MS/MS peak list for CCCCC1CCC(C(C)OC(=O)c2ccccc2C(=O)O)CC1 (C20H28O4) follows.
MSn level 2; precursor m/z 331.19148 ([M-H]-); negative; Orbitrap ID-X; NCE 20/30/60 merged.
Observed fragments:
121.02881:999[C7H5O2-] 181.15896:852[C12H21O-] 331.18962:717[C20H27O4-] 148.05218:326[C9H8O2-] 147.00803:231[C8H3O3-] 75.02324:149[C6H3-] 119.04954:144[C8H7O-] 183.17437:138[C12H23O-] 167.14340:124[C11H19O-] 165.01846:54[C8H5O4-] 287.20022:53[C19H27O2-] 179.14288:48[C12H19O-]
